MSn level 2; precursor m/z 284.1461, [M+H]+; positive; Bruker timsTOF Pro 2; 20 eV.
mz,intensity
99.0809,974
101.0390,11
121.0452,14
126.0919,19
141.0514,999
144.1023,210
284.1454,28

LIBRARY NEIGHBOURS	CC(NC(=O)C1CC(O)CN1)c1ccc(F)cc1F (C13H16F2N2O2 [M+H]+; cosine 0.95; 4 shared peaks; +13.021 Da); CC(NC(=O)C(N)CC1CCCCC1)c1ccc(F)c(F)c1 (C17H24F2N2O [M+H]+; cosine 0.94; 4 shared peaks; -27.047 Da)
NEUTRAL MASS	283.1384
FORMULA	C15H19F2NO2
PRECURSOR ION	C15H20F2NO2+
GROUPS	amide, benzene ring, aryl fluoride
SMILES	CC1CC(C)C(C(=O)NC(C)c2ccc(F)c(F)c2)O1
